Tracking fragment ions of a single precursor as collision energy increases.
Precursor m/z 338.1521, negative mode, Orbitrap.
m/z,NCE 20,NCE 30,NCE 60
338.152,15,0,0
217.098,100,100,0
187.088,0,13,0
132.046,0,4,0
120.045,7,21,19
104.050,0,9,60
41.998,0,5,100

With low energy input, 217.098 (C12H13N2O2-) is the prominent product ion; with high energy input, 41.998 (CNO-) is.
adduct	[M-H]-
fragments	217.098 C12H13N2O2-, 187.088 C11H11N2O-, 120.045 C7H6NO-, 104.050 C7H6N-, 41.998 CNO-
formula	C19H21N3O3
smiles	O=C(NC(Cc1cccnc1)C(=O)NC1CCOC1)c1ccccc1
